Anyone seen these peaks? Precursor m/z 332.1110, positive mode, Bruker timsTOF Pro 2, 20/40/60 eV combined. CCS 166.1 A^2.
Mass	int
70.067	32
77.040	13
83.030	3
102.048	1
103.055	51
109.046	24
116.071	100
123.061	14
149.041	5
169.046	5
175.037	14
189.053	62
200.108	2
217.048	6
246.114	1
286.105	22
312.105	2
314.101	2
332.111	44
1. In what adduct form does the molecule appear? [M+H]+
2. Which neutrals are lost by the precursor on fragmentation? CH2O2 (formic acid (or H2O + CO)) to 286.105
3. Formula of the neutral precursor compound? C15H16F3NO4
4. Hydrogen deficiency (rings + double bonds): 7
5. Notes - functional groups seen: carboxylic acid; amide; benzene ring; pyrrolidine; trifluoromethyl
6. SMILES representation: O=C(O)C1CCCN1C(=O)CCc1ccccc1OC(F)(F)F
